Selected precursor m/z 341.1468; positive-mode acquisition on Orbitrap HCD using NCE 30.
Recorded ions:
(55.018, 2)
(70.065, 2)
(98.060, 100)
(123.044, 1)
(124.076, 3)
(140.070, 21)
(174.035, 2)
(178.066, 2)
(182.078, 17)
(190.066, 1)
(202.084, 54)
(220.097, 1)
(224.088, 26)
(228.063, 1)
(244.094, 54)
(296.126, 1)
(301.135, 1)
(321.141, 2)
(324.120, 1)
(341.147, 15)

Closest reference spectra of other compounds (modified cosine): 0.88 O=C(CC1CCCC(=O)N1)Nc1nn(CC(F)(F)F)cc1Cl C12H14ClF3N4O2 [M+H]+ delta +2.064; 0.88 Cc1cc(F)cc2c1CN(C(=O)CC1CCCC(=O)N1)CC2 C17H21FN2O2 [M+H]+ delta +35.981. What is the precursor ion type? [M+H]+. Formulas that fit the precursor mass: C16H30Cl2OS (+0.2 ppm), C17H19F3N2O2 (-1.0 ppm), C8H21F4N6O2P (-1.3 ppm), C13H25ClN2O6 (-1.7 ppm); 31 CHNOPSFCl formulas within 5 ppm. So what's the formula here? C17H19F3N2O2. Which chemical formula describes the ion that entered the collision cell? C17H20F3N2O2+. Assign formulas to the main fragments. 244.094 C12H13F3NO+, 224.088 C12H12F2NO+, 202.084 C10H11F3N+, 182.078 C10H10F2N+, 140.070 C7H10NO2+, 124.076 C7H10NO+, 98.060 C5H8NO+. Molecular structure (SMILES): O=C1CCCC(CC(=O)N2CCc3cccc(C(F)(F)F)c3C2)N1.
